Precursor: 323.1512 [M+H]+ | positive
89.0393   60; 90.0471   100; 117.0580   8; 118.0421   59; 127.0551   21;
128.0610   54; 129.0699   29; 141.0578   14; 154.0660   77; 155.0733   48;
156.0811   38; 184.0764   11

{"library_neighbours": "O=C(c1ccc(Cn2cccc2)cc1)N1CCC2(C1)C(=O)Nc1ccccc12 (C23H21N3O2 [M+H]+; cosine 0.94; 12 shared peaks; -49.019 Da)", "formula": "C18H18N4O2", "groups": "amide, benzene ring, pyrimidine", "smiles": "Cc1cc(=O)[nH]c(CNC(=O)c2ccc(Cn3cccc3)cc2)n1", "instrument": "Bruker timsTOF Pro 2", "collision_energy": "60 eV", "ccs": "185.2"}
